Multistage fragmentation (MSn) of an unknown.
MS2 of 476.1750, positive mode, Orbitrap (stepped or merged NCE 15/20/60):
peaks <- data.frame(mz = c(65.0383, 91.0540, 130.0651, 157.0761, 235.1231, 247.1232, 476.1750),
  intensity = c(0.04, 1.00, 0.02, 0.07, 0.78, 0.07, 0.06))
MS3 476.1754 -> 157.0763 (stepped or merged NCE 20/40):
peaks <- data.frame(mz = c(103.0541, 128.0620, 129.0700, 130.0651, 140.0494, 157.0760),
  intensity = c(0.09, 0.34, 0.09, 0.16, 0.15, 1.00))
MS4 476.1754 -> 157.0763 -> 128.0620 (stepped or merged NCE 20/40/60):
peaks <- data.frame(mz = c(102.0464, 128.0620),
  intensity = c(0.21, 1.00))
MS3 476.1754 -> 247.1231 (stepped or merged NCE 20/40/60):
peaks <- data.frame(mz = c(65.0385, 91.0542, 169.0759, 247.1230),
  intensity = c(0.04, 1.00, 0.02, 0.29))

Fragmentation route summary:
C25H26N5O3S+ -(C15H17N3O3S)-> C10H9N2+ -(HN2)-> C10H8+
C25H26N5O3S+ -(C8H11N3O3S)-> C17H15N2+
ADDUCT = [M+H]+
FORMULA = C25H25N5O3S
SMILES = NS(=O)(=O)c1cccc(CNC(=O)NCc2cn(Cc3ccccc3)nc2-c2ccccc2)c1
